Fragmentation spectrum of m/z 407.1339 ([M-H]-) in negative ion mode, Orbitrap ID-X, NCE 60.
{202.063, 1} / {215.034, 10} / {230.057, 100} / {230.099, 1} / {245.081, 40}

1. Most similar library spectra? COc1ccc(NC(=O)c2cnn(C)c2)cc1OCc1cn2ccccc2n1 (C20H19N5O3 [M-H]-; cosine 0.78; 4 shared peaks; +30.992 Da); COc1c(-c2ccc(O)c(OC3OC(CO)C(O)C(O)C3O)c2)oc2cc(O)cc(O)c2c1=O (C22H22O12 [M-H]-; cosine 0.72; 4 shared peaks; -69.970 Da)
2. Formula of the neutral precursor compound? C20H24O9
3. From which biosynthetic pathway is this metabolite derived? Polyketides / Naphthalenes
4. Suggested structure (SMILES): COc1cc(OC2OC(CO)C(O)C(O)C2O)c2c(O)c(C(C)=O)c(C)cc2c1
5. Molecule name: Torachrysone 8-O-Glucoside
6. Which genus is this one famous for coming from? Rheum
